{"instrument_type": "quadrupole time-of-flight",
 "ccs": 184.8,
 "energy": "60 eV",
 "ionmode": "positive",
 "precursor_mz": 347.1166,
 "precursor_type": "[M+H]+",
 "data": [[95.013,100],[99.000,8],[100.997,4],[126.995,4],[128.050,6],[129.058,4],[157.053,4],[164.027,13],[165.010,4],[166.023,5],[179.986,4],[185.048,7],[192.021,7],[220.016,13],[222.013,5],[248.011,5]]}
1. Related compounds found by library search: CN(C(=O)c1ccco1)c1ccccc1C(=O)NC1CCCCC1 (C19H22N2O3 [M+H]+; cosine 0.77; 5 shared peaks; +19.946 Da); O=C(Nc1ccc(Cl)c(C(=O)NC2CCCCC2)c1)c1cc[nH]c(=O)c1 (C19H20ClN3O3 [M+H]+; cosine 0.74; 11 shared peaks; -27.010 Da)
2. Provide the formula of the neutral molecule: C18H19ClN2O3
3. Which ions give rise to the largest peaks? 220.016 C11H7ClNO2+; 164.027 C9H7ClN+; 95.013 C5H3O2+
4. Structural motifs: amide, benzene ring, furan, aryl chloride
5. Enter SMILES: O=C(Nc1ccc(Cl)c(C(=O)NC2CCCCC2)c1)c1ccco1
